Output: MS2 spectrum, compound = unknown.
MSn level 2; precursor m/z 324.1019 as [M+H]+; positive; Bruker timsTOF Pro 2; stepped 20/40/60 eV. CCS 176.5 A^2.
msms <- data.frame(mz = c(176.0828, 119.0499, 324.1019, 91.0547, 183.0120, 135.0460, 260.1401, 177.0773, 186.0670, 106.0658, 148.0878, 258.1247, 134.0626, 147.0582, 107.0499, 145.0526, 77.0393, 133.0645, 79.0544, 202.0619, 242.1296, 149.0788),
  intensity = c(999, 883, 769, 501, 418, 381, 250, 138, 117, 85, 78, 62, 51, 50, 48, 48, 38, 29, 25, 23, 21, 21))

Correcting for [M+H]+, the parent compound comes out at 324.1019 - 1.0073 = 323.0946 Da.
10 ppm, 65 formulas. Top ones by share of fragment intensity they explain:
C13H15FN5O2P -0.4 ppm, 80%
C12H11F2N7O2 +1.2 ppm, 80%
C14H17N3O4S +2.0 ppm, 92%
C9H12F3N7O3 -2.3 ppm, 79%
C12H14FN7OS -5.7 ppm, 91%
Selected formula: C14H17N3O4S (error +2.0 ppm, RDBE 8).
Candidate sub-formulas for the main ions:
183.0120 C8H7O3S+, loss of C6H11N3O
119.0499 C8H7O+, loss of C6H11N3O3S
107.0499 C7H7O+, loss of C7H11N3O3S
91.0547 C7H7+, loss of C7H11N3O4S; benzyl/tropylium
77.0393 C6H5+, loss of C8H13N3O4S; phenyl
Candidate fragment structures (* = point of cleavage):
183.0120 *S(=O)(=O)c1ccc2c(c1)CCO2
119.0499 *c1ccc2c(c1)CCO2
Match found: C14H17N3O4S / CC(C)(C)c1nc(NS(=O)(=O)c2ccc3c(c2)CCO3)no1
